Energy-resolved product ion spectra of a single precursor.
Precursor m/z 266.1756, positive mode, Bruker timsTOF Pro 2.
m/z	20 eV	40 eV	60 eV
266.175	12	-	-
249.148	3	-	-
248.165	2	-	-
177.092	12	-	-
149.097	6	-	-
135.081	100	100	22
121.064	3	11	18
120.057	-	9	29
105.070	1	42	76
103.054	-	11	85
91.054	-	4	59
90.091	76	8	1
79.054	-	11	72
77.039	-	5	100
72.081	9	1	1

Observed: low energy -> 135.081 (C9H11O+) base peak; high energy -> 77.039 (C6H5+) base peak.
What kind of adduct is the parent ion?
[M+H]+
Provide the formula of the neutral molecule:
C15H23NO3
Please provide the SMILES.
CCC(CO)NC(=O)CC(C)c1cccc(OC)c1
Structure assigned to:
N-(1-hydroxybutan-2-yl)-3-(3-methoxyphenyl)butanamide
